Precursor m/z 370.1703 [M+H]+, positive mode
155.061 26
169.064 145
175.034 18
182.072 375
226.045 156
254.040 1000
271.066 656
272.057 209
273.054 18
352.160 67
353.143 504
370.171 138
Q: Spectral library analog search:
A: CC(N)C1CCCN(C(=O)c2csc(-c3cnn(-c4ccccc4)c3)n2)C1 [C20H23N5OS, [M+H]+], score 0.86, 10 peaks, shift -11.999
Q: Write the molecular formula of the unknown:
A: C19H23N5OS
Q: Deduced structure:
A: CCC(N)(CC)CNC(=O)c1csc(-c2cnn(-c3ccccc3)c2)n1
Q: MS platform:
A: Bruker timsTOF Pro 2
Q: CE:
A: 20/40/60 eV combined
Q: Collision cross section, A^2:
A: 201.4
